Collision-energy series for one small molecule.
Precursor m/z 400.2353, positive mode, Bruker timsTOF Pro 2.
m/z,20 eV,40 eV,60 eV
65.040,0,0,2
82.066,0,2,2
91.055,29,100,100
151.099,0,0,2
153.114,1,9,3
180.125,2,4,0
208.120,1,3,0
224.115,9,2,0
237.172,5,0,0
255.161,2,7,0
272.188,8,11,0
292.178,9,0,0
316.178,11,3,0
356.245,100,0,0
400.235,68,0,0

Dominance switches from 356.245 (C20H30N5O+) to 91.055 (C7H7+) across the collision energy range.
{"adduct": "[M+H]+", "fragments": "356.245 C20H30N5O+, 316.178 C16H22N5O2+, 272.188 C15H22N5+, 91.055 C7H7+", "formula": "C21H29N5O3", "smiles": "CC(C)CC(=O)N1CCC(c2n[nH]c(CNC(=O)OCc3ccccc3)n2)CC1", "name": "benzyl N-({3-[1-(3-methylbutanoyl)piperidin-4-yl]-1H-1,2,4-triazol-5-yl}methyl)carbamate"}
